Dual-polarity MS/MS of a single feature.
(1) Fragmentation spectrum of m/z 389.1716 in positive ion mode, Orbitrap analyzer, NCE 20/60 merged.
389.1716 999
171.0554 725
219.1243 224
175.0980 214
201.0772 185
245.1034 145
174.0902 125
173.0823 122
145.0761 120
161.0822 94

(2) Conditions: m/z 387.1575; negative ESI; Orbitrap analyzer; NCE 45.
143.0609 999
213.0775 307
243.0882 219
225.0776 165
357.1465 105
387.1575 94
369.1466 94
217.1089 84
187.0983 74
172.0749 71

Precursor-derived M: 388.1643 from 389.1716 as [M+H]+, 388.1648 from 387.1575 as [M-H]-.
Formula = C21H20N6O2
Fragments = from the [M-H]- precursor, 357.1465 C20H17N6O-, 243.0882 C12H11N4O2-, 225.0776 C12H9N4O-, 213.0775 C11H9N4O-, 143.0609 C9H7N2-
Smiles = C(=O)(Nc1ccc2nc(N3CCOCC3)[nH]c2c1)c1cn[nH]c1-c1ccccc1
